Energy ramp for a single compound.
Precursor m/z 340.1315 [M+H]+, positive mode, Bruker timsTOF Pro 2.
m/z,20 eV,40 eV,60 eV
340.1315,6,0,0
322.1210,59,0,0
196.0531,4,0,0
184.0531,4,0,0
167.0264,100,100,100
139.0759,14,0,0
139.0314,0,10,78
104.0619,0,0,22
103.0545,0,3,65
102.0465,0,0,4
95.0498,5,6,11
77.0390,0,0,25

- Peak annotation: 322.1210 C17H21ClNO3+, 167.0264 C9H8ClO+, 139.0759 C8H11O2+, 139.0314 C8H8Cl+, 104.0619 C8H8+, 103.0545 C8H7+, 95.0498 C6H7O+, 77.0390 C6H5+
- Provide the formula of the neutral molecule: C17H22ClNO4
- 2D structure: c1(C)cc(C(=O)NCC(C(=O)O)C2CCOCC2)c(Cl)cc1C
